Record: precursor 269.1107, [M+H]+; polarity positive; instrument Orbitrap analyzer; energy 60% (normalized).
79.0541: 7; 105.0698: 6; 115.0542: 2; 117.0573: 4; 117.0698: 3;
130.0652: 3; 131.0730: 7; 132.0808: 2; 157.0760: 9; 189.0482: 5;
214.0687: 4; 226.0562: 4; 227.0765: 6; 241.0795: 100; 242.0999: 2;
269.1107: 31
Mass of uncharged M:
268.1034
Formula:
C16H16N2S
Main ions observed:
241.0795 C14H13N2S+; 226.0562 C13H10N2S+; 79.0541 C6H7+
Based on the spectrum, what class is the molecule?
Azoles / Imidazoles
Which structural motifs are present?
benzene ring; imidazole; thiazole
Proposed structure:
Cc1ccc(-c2cn3c4c(sc3n2)CCCC4)cc1
What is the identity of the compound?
Pifithrin-Beta
